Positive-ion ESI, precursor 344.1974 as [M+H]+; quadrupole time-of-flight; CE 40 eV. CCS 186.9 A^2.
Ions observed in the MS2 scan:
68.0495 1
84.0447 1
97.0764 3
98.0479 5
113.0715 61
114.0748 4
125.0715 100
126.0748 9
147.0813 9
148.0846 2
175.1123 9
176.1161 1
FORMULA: C19H25N3O3
SMILES: COc1cc(C2(C(=O)NCc3cn(C)nc3OC)CCC2)ccc1C
